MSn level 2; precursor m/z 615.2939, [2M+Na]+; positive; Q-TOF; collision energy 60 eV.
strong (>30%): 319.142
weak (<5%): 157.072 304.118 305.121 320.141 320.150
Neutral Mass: 296.1525
Formula: C18H20N2O2
Fragments: 319.142 C18H20N2NaO2+
